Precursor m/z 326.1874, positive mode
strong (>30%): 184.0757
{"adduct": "[M+H]+", "formula": "C19H23N3O2", "fragments": "184.0757 C12H10NO+", "groups": "amide; benzene ring; pyridine; piperidine", "smiles": "c1cc2ccccc2nc1CCC(=O)N1CCC(C(=O)NC)CC1", "name": "N-methyl-1-[3-(quinolin-2-yl)propanoyl]piperidine-4-carboxamide", "instrument": "Orbitrap ID-X", "collision_energy": "NCE 20%"}
